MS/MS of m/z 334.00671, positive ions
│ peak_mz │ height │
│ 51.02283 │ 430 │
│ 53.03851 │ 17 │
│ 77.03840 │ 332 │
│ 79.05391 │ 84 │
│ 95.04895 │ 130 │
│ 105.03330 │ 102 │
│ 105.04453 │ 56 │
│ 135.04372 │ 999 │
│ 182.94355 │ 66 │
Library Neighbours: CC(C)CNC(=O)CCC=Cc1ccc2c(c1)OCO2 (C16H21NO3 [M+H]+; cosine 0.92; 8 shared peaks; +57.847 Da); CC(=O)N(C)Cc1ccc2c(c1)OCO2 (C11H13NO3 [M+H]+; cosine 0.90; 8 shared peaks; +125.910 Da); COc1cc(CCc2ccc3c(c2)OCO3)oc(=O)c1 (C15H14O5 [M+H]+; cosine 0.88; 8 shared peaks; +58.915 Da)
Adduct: [M+H]+
Neutral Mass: 333.0001
Formula: C15H12BrNO3
Precursor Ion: C15H13BrNO3+
Smiles: O=C(NCc1ccc2c(c1)OCO2)c1cccc(Br)c1
Name: N-(1,3-benzodioxol-5-ylmethyl)-3-bromobenzamide
Instrument: Orbitrap ID-X, MSn scans merged into one pseudo-MS2
Collision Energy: stepped or merged NCE 20/30/40/60
